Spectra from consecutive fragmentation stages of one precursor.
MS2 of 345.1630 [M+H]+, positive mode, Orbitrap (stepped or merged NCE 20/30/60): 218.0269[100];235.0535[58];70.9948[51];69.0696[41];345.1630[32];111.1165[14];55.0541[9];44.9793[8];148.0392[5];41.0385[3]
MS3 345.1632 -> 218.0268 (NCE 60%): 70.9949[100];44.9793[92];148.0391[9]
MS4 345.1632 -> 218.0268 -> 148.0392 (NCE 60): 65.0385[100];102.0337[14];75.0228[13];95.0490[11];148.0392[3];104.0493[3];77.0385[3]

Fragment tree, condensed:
C19H25N2O2S+ -(C8H17N)-> C11H8NO2S+
Question: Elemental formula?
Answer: C19H24N2O2S
Question: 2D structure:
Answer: CC1(C)CCCCC1NCc1csc(-c2cccc(C(=O)O)c2)n1
Question: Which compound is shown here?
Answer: 3-(4-{[(2,2-dimethylcyclohexyl)amino]methyl}-1,3-thiazol-2-yl)benzoic acid
